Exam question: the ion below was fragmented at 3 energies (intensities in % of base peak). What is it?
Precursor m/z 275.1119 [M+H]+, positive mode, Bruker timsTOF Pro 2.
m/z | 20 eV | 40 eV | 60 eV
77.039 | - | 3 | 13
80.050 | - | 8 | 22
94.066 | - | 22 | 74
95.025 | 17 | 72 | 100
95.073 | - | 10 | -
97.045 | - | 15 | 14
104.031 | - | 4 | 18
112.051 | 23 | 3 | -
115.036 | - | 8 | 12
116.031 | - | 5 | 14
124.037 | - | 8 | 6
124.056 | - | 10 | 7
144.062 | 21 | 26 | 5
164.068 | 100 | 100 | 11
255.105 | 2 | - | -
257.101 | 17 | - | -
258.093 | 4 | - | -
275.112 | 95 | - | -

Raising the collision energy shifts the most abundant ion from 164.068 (C7H9F3N+) to 95.025 (C4H3N2O+).
Formula	C11H13F3N4O
Smiles	O=C(NCC12CNCC1(C(F)(F)F)C2)c1ccn[nH]1
Name	rac-N-{[(1R,5S)-5-(trifluoromethyl)-3-azabicyclo[3.1.0]hexan-1-yl]methyl}-1H-pyrazole-5-carboxamide
